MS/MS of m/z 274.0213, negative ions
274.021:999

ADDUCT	[M-H]-
FORMULA	C10H13NO4S2
RDBE	5
INSTRUMENT	Orbitrap ID-X
COLLISION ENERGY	NCE 20
